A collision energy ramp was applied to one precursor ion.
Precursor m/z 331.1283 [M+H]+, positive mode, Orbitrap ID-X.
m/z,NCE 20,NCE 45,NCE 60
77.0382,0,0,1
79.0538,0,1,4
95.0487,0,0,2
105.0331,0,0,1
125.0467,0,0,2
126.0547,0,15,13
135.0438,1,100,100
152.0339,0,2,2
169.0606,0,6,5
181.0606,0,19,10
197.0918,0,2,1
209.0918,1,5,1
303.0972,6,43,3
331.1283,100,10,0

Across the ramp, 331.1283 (C17H19N2O5+) is the base peak at the low end and 135.0438 (C8H7O2+) at the high end.
Fragments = 303.0972 C15H15N2O5+; 181.0606 C8H9N2O3+; 135.0438 C8H7O2+; 126.0547 C6H8NO2+
Formula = C17H18N2O5
Smiles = CCOc1cn(C)c(C(=O)NCc2ccc3c(c2)OCO3)cc1=O
